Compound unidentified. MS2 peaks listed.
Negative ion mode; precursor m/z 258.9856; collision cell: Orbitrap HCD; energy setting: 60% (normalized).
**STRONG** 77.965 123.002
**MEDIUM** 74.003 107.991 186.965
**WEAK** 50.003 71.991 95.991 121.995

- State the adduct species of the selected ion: [M-H]-
- Based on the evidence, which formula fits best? C8H8N2O4S2
- So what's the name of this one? 3-[(2-Cyanothiophen-3-yl)sulfonylamino]propanoic acid
- Which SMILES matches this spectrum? N#Cc1sccc1S(=O)(=O)NCCC(=O)O
